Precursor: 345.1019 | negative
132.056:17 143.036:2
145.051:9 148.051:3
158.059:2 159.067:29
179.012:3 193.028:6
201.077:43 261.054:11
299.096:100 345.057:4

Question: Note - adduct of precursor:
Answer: [M+HCOO]-
Question: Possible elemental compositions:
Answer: C11H21FO6S (-2.0 ppm), C12H22F2O2S2 (+2.6 ppm), C15H16N4OS (-2.6 ppm), C16H22Cl2O (-3.6 ppm), C9H21ClN4O3S (+4.7 ppm); 20 CHNOPSFCl formulas within 5 ppm
Question: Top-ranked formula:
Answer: C15H16N4OS
Question: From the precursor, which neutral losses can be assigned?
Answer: CH2O2 (formic acid from the adduct) to 299.096
Question: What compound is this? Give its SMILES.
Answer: CC(O)(CNc1ncnc2cnccc12)Cc1ccsc1
Question: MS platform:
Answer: Orbitrap ID-X
Question: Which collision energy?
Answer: NCE 20/30/60 merged
